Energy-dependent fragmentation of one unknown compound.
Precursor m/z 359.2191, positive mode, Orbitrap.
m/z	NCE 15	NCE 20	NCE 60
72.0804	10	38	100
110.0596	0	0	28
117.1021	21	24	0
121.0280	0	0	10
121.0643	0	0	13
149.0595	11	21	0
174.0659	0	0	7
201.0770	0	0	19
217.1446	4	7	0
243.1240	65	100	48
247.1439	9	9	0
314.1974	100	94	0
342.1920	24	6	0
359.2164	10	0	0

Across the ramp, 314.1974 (C17H24N5O+) is the base peak at the low end and 72.0804 (C4H10N+) at the high end.
ADDUCT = [M+H]+
FORMULA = C18H26N6O2
SMILES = CCCc1c(NC(=O)NC(CCC)C(N)=O)cnn1-c1cc(C)ccn1
